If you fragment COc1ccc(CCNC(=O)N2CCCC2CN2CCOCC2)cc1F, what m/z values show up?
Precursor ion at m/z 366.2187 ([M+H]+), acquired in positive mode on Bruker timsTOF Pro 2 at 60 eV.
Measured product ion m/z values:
(77.039 72)
(82.066 37)
(84.082 1000)
(91.055 24)
(100.076 88)
(101.039 37)
(103.055 284)
(105.071 49)
(109.046 97)
(112.076 36)
(118.042 49)
(121.046 95)
(123.061 62)
(125.040 41)
(133.065 42)
(137.040 32)
(138.048 537)
(153.072 821)
